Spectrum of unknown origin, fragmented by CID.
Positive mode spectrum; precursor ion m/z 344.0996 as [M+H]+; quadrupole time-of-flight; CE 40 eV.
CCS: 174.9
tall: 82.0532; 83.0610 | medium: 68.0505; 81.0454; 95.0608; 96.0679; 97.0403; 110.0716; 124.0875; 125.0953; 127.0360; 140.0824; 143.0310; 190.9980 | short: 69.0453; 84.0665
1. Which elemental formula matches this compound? C13H15F2N5O2S
2. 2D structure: O=S(=O)(NC1CNCC1n1ccnn1)c1cc(F)c(C)cc1F
